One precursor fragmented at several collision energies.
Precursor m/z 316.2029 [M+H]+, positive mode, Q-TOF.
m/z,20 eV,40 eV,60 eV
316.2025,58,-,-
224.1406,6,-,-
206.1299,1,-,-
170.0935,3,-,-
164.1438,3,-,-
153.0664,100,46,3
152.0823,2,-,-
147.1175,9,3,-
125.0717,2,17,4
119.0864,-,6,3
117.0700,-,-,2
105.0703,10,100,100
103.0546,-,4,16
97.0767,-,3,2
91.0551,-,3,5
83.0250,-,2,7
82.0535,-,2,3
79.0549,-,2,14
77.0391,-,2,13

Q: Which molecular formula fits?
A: C18H25N3O2
Q: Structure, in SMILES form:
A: Cc1noc(CCCC(=O)NCC(C)(C)c2ccccc2C)n1
